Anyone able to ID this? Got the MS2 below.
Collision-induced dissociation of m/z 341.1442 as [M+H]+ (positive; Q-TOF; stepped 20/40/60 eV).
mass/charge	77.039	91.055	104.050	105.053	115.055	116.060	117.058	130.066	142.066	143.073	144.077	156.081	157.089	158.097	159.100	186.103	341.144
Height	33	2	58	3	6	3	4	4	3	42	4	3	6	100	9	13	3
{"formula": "C18H20N4OS", "smiles": "n1(-c2ccccc2)cc(C(C)(C)NC(=O)CCc2ccsc2)nn1"}
